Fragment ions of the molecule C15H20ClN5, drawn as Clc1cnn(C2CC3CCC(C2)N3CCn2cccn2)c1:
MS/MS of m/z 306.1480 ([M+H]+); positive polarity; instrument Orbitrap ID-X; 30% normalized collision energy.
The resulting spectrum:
       mz    I(rel) annotation
 111.0552         4
 136.1120        81   C9H14N+
 204.1496       100 C12H18N3+
 238.1107        49 C12H17ClN3+
 306.1481        42 C15H21ClN5+
